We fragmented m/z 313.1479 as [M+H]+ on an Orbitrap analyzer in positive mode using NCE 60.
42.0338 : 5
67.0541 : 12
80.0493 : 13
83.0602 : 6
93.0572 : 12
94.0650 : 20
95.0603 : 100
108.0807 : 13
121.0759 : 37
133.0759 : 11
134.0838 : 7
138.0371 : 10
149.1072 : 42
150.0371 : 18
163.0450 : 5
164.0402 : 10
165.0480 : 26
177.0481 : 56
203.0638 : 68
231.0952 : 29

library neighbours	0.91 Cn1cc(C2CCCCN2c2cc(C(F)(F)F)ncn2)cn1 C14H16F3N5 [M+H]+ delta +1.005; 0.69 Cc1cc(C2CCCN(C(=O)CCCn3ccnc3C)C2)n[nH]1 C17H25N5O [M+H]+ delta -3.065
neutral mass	312.1409
candidate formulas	C17H20N4S (-0.8 ppm), C9H24N6O2S2 (+1.3 ppm), C12H24O9 (-4.5 ppm); 16 CHNOPSFCl formulas within 5 ppm
formula	C17H20N4S
smiles	Cc1cccc2sc(N3CCCCC3c3cnn(C)c3)nc12
